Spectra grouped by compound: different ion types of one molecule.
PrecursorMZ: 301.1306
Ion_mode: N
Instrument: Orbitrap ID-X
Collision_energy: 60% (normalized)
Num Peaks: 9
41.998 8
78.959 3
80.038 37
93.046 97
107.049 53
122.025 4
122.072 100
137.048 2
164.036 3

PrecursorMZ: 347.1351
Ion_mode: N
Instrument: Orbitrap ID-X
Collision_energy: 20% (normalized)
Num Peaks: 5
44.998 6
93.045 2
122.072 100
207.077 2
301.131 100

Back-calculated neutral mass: 302.1379 from 301.1306 as [M-H]-; 302.1369 from 347.1351 as [M+HCOO]-.
1. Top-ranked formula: C15H18N4O3
2. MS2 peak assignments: from the [M-H]- precursor, 122.072 C6H8N3-; 107.049 C5H5N3-; 93.046 C5H5N2-; 80.038 C4H4N2-; 41.998 CNO-
3. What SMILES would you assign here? COc1ccc(NC(=O)N2CCc3nc[nH]c3C2)cc1OC
4. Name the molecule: N-(3,4-DIMETHOXYPHENYL)-1H,4H,5H,6H,7H-IMIDAZO[4,5-C]PYRIDINE-5-CARBOXAMIDE
